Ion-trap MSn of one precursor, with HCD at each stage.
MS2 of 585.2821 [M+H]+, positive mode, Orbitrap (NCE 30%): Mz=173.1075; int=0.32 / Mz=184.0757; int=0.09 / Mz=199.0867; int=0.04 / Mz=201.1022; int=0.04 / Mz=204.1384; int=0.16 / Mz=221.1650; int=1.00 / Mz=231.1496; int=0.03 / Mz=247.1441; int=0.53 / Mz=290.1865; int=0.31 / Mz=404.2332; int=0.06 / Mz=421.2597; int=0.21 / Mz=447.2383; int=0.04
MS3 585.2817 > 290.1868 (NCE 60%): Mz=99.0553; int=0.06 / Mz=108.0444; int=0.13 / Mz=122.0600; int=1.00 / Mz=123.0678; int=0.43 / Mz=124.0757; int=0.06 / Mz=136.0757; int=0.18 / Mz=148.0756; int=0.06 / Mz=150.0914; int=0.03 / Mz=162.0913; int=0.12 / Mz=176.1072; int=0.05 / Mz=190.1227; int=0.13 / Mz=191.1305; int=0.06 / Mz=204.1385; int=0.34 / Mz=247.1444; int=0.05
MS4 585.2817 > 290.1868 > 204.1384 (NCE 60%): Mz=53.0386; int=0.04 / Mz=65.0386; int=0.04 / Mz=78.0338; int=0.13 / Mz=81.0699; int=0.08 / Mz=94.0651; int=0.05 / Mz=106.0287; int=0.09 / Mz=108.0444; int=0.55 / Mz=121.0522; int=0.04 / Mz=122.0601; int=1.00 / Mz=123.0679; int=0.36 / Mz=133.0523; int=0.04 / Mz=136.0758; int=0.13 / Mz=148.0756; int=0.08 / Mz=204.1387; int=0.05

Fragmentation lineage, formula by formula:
C32H37N6O5+ -(C16H13N3O3)-> C16H24N3O2+ -(C3H6N2O)-> C13H18NO+
formula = C32H36N6O5
smiles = c1cccc2c(CC(C)(NC(=O)Nc3ccc([N+](=O)[O-])cc3)C(=O)NCC3(c4ccc(OC)cn4)CCCCC3)c[nH]c12
